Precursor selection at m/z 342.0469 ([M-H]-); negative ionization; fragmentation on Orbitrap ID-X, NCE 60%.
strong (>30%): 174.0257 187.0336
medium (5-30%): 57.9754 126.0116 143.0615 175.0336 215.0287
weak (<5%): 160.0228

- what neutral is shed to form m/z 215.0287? C6H6ClN
- Provide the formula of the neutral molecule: C17H14ClN3OS
- Predicted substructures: amide, thioether, benzene ring, imidazole, aryl chloride
- Give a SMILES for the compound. O=C(CSc1ncc(-c2ccccc2)[nH]1)Nc1cccc(Cl)c1
